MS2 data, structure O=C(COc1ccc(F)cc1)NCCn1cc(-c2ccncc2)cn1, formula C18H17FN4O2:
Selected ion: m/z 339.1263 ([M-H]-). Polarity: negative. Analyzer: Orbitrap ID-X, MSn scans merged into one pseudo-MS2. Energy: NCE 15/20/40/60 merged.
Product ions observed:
144.056 100 C8H6N3-
117.046 53
116.038 9
110.041 7
41.998 4 CNO-
111.025 4
209.039 3
339.125 3 C18H16FN4O2-
168.046 3
281.120 3
90.035 3
